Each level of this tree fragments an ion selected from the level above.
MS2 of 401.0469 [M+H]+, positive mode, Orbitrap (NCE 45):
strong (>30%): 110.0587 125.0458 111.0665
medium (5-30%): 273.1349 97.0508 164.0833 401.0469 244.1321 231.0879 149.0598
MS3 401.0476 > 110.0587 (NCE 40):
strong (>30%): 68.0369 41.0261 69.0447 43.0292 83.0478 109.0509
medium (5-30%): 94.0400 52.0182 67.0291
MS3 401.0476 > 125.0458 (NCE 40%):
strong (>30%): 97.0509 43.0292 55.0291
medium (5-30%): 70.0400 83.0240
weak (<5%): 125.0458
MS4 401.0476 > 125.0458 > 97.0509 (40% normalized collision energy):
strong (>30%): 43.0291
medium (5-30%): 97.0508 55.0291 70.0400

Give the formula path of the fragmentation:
C14H18IN4O2+ -(C10H12IO2)-> C4H6N4+
C14H18IN4O2+ -(C10H13IO)-> C4H5N4O+ -(CO)-> C3H5N4+
Formula: C14H17IN4O2
Smiles: c1(OC)cc(C(C)C)c(Oc2cnc(N)nc2N)cc1I
